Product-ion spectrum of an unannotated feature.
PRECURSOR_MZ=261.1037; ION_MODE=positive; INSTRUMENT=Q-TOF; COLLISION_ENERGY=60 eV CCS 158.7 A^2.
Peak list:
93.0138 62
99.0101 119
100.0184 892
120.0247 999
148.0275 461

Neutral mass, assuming [M+H]+: 261.1037 - 1.0073 = 260.0964 Da.
23 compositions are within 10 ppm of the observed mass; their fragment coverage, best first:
C14H13FN2O2 +1.2 ppm, 100%
C7H13FN8S -1.4 ppm, 65%
C7H10F2N8O +7.2 ppm, 47%
Most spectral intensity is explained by C14H13FN2O2; it sits at +1.2 ppm with RDBE 9.
Assigned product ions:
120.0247 C7H3FN+, loss of C7H11NO2
100.0184 C7H2N+, loss of C7H12FNO2
99.0101 C7HN+, loss of C7H13FNO2
93.0138 C6H2F+, loss of C8H12N2O2
Candidate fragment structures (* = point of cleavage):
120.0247 *c1ccc(F)c(C#N)c1
100.0184 *c1ccc(*)c(C#N)c1
99.0101 *c1ccc(*)c(C#N)c1
93.0138 *c1ccc(F)c(*)c1
Structure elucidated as N#Cc1cc(C(=O)N2CCOCC23CC3)ccc1F; its formula is C14H13FN2O2.
